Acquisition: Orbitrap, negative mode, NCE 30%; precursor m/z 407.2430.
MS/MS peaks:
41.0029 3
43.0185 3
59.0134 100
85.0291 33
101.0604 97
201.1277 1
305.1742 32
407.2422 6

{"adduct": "[M-H]-", "formula": "C23H36O6", "class": "Hydroxy acids and derivatives / Medium-chain hydroxy acids and derivatives", "smiles": "CCC(C)C(=O)OC1CCC=C2C=CC(C)C(CCC(O)CC(O)CC(=O)O)C21", "name": "Mevinic acid"}
